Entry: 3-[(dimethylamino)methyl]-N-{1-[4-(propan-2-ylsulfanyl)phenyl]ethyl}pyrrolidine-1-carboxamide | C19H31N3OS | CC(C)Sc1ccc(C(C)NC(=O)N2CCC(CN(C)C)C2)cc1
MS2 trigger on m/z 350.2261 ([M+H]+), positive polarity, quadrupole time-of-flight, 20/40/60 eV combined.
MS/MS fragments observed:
m/z (Th): 103.0545,104.0622,109.0110,135.0269,137.0426,172.1449,179.0896,350.2261
I(rel): 12,13,9,17,76,12,100,9
ann: C8H7+,C8H8+,C6H5S+,C8H7S+,C8H9S+,C8H18N3O+,C11H15S+,C19H32N3OS+
